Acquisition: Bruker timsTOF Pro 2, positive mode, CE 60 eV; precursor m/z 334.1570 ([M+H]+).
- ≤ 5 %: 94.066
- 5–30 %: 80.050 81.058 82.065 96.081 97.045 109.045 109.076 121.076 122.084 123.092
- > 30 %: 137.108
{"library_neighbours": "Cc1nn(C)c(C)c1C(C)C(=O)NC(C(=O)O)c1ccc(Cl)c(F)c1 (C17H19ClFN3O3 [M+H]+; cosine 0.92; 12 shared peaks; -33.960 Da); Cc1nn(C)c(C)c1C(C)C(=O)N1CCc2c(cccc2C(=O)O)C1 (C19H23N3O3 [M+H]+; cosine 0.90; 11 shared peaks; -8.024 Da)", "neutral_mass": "333.1489", "formula": "C17H20FN3O3", "smiles": "Cc1nn(C)c(C)c1C(C)C(=O)NC(C(=O)O)c1ccccc1F", "name": "2-(2-fluorophenyl)-2-[2-(1,3,5-trimethyl-1H-pyrazol-4-yl)propanamido]acetic acid"}
